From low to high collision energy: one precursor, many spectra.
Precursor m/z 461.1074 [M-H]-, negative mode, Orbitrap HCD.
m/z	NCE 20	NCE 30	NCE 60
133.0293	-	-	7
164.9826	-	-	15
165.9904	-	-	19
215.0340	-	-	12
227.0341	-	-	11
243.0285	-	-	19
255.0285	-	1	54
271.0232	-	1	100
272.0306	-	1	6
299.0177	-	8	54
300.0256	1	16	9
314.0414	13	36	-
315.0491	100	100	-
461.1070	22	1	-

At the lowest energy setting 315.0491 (C16H11O7-) is the base peak; at the highest, 271.0232 (C14H7O6-) is.
What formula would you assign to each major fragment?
315.0491 C16H11O7-; 314.0414 C16H10O7-; 300.0256 C15H8O7-; 299.0177 C15H7O7-; 271.0232 C14H7O6-; 255.0285 C14H7O5-; 243.0285 C13H7O5-
Provide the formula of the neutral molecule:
C22H22O11
What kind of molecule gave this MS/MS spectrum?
Phenylpropanoids and polyketides > Flavonoids > Flavonoid glycosides
Report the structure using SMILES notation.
COc1cc(O)c2c(=O)c(OC3OC(C)C(O)C(O)C3O)c(-c3ccc(O)cc3)oc2c1O
